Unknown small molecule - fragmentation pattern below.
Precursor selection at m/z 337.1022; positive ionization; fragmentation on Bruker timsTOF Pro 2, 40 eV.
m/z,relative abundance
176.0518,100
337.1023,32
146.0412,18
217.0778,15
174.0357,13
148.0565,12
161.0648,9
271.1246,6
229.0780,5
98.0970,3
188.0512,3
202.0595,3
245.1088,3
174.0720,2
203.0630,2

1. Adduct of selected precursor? [M+H]+
2. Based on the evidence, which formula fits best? C16H17FN2O3S
3. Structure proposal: CC1(C)CN(C(=O)c2cnc3ccc(F)cc3c2)CCS1(=O)=O
